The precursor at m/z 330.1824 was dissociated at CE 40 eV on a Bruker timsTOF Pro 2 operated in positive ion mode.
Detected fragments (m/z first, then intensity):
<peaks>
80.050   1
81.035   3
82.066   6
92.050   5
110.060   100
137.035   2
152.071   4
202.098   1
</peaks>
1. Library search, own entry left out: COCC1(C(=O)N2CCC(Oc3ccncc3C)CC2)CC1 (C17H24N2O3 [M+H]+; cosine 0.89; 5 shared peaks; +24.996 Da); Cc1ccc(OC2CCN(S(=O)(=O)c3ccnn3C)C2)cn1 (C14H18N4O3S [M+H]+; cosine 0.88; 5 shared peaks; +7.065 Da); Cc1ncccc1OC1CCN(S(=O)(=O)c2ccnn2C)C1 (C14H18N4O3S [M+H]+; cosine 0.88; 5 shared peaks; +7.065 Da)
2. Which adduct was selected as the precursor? [M+H]+
3. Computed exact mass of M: 329.1739
4. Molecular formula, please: C18H23N3O3
5. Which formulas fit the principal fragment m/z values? 152.071 C8H10NO2+, 110.060 C6H8NO+, 92.050 C6H6N+, 82.066 C5H8N+, 81.035 C5H5O+
6. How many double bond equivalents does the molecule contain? 9
7. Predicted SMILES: CC(=O)N1CC2CC2(C(=O)Nc2ccc(OC3CCCC3)nc2)C1
